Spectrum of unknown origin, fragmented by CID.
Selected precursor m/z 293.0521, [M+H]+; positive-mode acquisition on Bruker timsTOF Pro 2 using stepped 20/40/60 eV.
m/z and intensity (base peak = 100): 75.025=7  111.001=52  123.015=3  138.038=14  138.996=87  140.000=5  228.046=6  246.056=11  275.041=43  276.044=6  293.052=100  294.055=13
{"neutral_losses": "H2O (water) to 275.041", "formula": "C14H13ClN2OS", "smiles": "CSCc1ccnc(NC(=O)c2ccccc2Cl)c1"}
